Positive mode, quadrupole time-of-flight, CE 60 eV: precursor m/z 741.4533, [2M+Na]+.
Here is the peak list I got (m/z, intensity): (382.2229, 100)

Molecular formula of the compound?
C19H29N5O2
